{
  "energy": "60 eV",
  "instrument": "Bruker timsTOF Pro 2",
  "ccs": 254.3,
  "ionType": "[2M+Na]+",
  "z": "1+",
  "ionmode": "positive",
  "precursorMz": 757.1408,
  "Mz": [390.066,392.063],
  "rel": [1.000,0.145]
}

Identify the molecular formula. C16H18ClN3O3S
